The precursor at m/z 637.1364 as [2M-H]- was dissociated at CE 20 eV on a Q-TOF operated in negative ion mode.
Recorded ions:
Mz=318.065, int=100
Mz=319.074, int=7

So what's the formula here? C15H14ClN3O3
Which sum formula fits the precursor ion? C30H27Cl2N6O6-
Double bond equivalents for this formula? 10
